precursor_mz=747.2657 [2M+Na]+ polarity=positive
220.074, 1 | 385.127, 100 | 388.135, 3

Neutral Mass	362.1379
Formula	C20H18N4O3
Smiles	Cc1ccc2cccc(C(=O)N3CC4CC3C4c3ocnc3C(N)=O)c2n1
Name	5-[2-(2-methylquinoline-8-carbonyl)-2-azabicyclo[2.1.1]hexan-5-yl]-1,3-oxazole-4-carboxamide
Instrument	Bruker timsTOF Pro 2
Collision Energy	40 eV
Ccs	249.6
